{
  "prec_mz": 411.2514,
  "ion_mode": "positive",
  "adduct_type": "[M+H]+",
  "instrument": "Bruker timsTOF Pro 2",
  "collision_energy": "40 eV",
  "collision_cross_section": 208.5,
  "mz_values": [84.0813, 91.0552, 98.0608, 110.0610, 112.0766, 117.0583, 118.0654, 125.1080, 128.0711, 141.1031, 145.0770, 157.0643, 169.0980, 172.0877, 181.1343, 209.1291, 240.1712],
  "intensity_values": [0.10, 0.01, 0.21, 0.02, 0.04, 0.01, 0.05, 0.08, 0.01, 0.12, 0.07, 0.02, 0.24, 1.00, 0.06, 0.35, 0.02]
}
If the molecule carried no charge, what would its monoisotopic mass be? 410.2430
Ion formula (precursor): C22H31N6O2+
Which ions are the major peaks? 209.1291 C11H17N2O2+; 172.0877 C10H10N3+; 169.0980 C8H13N2O2+; 141.1031 C7H13N2O+; 98.0608 C5H8NO+
m/z 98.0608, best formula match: C5H8NO+
The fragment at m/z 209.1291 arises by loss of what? C11H14N4
Marker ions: 84.0813 = tetrahydropyridinium (piperidine type)
Composition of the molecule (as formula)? C22H30N6O2
How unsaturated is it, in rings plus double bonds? 11
Functional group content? amide, urea, benzene ring, piperidine, pyrrolidine
Compound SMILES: CC(c1ccc(-n2cncn2)cc1)N(C)C(=O)C1CCCN(C(=O)N2CCCC2)C1
